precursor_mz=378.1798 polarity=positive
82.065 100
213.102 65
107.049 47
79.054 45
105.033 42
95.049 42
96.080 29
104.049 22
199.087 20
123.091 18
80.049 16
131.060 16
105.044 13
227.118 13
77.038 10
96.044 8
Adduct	[M+H]+
Formula	C22H23N3O3
Fragments	213.102 C13H13N2O+; 107.049 C7H7O+; 105.033 C7H5O+; 104.049 C7H6N+; 96.080 C6H10N+; 95.049 C6H7O+; 82.065 C5H8N+; 79.054 C6H7+
Groups	amide; benzene ring; piperidine
Name	2-PHENOXY-1-{4-[(5-PHENYL-1,3,4-OXADIAZOL-2-YL)METHYL]PIPERIDIN-1-YL}ETHAN-1-ONE
Smiles	O=C(COc1ccccc1)N1CCC(Cc2nnc(-c3ccccc3)o2)CC1
Instrument	Orbitrap ID-X
Collision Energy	60% (normalized)
